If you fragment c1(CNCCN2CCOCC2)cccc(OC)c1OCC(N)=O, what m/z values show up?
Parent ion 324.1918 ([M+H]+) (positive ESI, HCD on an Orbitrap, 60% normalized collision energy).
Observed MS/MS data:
MZ: 42.0339 70.0651 81.0700 84.0808 86.0965 91.0541 109.0650 114.0915 135.0436 137.0600
I(rel): 3 13 3 6 2 2 5 78 3 100
annotation: [C2H4N+] [C4H8N+] [C6H9+] [C5H10N+] [C5H12N+] [C7H7+] [C7H9O+] [C6H12NO+] [C8H7O2+] [C8H9O2+]
